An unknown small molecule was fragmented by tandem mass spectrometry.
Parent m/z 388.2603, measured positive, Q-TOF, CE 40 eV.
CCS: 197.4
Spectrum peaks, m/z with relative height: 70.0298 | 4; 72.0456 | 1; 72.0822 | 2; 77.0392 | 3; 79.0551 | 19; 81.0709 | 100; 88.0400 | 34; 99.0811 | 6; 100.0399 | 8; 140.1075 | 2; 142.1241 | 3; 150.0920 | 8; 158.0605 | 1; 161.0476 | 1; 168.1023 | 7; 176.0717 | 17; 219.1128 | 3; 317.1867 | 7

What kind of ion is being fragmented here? [M+H]+
Monoisotopic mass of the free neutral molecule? 387.2522
Molecular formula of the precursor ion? C22H34N3O3+
List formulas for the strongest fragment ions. 317.1867 C18H25N2O3+, 176.0717 C10H10NO2+, 168.1023 C9H14NO2+, 150.0920 C9H12NO+, 100.0399 C4H6NO2+, 88.0400 C3H6NO2+, 81.0709 C6H9+, 79.0551 C6H7+
Annotation, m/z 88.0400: C3H6NO2+
Neutral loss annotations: C4H9N (pyrrolidine) to 317.1867
Any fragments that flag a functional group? 77.0392 = phenyl
Empirical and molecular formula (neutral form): C22H33N3O3
Rings/DBs: 8
Which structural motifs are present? methoxy; tertiary amine; urea; benzene ring; morpholine; pyrrolidine
Translate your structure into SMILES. COc1ccccc1C(CNC(=O)N1CCOCC1C1CCC1)N1CCCC1
Compound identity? 3-cyclobutyl-N-[2-(2-methoxyphenyl)-2-(pyrrolidin-1-yl)ethyl]morpholine-4-carboxamide
